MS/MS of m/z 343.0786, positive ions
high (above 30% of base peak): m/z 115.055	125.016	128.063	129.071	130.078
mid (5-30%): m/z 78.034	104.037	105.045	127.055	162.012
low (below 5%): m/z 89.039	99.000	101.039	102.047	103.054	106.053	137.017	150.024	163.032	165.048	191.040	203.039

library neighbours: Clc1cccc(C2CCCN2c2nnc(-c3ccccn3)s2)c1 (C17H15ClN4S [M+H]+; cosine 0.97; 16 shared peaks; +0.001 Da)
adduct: [M+H]+
neutral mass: 342.0706
formula: C17H15ClN4S
precursor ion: C17H16ClN4S+
fragments: 130.078 C10H10+; 129.071 C10H9+; 128.063 C10H8+; 125.016 C7H6Cl+; 115.055 C9H7+
diagnostic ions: 125.016 = chlorobenzyl
groups: benzene ring; pyridine; pyrrolidine; aryl chloride
smiles: Clc1ccc(C2CCCN2c2nnc(-c3ccccn3)s2)cc1
name: 2-{5-[2-(4-chlorophenyl)pyrrolidin-1-yl]-1,3,4-thiadiazol-2-yl}pyridine
instrument: Bruker timsTOF Pro 2
collision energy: 60 eV
ccs: 177.9
